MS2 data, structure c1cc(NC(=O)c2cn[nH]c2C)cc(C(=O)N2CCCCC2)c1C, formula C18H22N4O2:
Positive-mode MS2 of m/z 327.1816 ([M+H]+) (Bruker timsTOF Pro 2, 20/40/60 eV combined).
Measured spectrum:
242.0933 (999), 109.0404 (502), 327.1824 (363), 214.0980 (156), 112.0763 (53), 106.0659 (48), 134.0608 (25)
Collision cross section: 185.6
